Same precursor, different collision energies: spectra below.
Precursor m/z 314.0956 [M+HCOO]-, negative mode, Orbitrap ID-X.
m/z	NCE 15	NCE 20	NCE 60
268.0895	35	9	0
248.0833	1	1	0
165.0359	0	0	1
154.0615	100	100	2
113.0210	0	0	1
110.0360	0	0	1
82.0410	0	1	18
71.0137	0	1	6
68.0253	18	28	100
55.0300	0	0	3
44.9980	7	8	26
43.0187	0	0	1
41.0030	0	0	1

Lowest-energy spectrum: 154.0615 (C6H8N3O2-) on top. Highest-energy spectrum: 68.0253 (C2H2N3-) on top.
What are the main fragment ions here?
268.0895 C12H12F2N3O2-; 154.0615 C6H8N3O2-; 82.0410 C3H4N3-; 68.0253 C2H2N3-
Predicted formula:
C12H13F2N3O2
Write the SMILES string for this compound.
CC(O)C(O)(Cn1cncn1)c1ccc(F)cc1F
